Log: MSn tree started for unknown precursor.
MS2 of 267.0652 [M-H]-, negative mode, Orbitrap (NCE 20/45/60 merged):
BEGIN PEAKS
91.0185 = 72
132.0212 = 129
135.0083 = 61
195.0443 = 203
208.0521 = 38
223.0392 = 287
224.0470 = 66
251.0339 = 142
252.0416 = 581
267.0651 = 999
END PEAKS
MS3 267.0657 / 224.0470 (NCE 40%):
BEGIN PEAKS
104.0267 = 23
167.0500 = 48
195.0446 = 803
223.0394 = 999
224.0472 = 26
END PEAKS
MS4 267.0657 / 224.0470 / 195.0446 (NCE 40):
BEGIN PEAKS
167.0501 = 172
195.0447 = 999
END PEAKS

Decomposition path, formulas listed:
C16H11O4-, minus C2H3O gives C14H8O3-, minus CHO gives C13H7O2-
{"formula": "C16H12O4", "np_class": "Shikimates and Phenylpropanoids; Isoflavonoids", "smiles": "COc1ccc(-c2coc3cc(O)ccc3c2=O)cc1", "name": "formononetin"}
